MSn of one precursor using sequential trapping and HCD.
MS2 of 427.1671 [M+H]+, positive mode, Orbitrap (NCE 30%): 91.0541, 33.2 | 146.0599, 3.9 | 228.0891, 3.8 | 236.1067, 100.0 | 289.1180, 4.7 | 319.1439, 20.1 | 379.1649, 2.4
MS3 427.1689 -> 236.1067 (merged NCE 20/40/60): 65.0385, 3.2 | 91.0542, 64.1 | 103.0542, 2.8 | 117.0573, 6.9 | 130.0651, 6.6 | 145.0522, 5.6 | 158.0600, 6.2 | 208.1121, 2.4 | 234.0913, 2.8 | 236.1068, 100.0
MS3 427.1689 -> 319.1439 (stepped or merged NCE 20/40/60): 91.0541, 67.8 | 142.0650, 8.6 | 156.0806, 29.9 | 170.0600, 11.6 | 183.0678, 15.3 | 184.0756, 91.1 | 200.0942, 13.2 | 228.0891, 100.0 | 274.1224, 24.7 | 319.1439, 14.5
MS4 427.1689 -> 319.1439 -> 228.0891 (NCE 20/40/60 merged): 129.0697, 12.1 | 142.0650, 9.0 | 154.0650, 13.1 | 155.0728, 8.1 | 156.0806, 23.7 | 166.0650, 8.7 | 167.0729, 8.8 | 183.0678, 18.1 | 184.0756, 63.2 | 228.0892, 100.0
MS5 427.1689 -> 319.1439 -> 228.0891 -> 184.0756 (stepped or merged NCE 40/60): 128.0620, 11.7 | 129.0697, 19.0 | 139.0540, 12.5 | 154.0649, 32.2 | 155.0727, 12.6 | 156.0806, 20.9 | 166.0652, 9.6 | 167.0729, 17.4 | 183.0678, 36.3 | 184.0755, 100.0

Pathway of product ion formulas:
C23H27N2O4S+ -(C7H13NO3S)-> C16H14NO+
C23H27N2O4S+ -(C3H8O2S)-> C20H19N2O2+ -(C7H7)-> C13H12N2O2+ -(CH2NO)-> C12H10NO+
Q: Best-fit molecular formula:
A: C23H26N2O4S
Q: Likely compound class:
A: Carboxylic acids and derivatives / Amino acids, peptides, and analogues
Q: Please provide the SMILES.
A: COC(=O)C(CCSC)NC(=O)Cn1ccc2cc(OCc3ccccc3)ccc21
